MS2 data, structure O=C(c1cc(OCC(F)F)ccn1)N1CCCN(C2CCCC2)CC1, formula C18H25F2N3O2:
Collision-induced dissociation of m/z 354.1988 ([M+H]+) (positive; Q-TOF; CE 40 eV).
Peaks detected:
124.1126, 10 / 126.1281, 9 / 158.0417, 47 / 176.0523, 6 / 185.0527, 6 / 186.0367, 37 / 215.0630, 100 / 229.0791, 15 / 241.0795, 4 / 243.0946, 77 / 269.1101, 5 / 286.1370, 6
Collision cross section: 184.0
